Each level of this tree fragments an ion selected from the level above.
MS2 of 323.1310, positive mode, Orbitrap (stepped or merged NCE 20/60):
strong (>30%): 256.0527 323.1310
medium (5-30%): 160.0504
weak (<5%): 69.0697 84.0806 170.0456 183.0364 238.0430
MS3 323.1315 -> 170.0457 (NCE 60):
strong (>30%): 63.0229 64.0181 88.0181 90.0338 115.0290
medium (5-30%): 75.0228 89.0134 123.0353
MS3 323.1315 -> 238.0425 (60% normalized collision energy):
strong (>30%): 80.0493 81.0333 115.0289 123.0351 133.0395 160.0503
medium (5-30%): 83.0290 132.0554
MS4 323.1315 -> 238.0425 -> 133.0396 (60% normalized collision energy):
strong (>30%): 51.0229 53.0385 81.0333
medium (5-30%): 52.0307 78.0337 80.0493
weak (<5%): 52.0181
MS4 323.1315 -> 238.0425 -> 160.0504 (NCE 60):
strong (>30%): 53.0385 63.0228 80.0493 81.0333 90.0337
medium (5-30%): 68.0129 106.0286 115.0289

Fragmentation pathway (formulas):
C15H17F2N4O2+ -(C5H11N)-> C10H6F2N3O2+ -(C2F2O)-> C8H6N3O+
Q: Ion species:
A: [M+H]+
Q: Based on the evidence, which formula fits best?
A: C15H16F2N4O2
Q: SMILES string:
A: O=C(c1ncn(-c2ccc(OC(F)F)cc2)n1)N1CCCCC1
